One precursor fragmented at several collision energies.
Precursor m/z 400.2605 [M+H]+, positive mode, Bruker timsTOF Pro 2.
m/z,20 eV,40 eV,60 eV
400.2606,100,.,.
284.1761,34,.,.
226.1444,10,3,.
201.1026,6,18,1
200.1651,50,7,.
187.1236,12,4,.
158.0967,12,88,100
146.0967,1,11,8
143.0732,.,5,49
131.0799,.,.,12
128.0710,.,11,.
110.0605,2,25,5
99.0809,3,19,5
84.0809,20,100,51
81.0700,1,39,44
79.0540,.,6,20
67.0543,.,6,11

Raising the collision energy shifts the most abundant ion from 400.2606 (C23H34N3O3+) to 158.0967 (C11H12N+).
Q: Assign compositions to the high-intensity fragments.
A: 284.1761 C17H22N3O+; 201.1026 C12H13N2O+; 200.1651 C11H22NO2+; 187.1236 C12H15N2+; 158.0967 C11H12N+; 146.0967 C10H12N+; 143.0732 C10H9N+; 128.0710 C6H10NO2+
Q: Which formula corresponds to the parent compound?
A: C23H33N3O3
Q: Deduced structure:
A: c12[nH]cc(CCNC(=O)N3CCC(OCC4CCCCO4)CC3)c1cccc2C
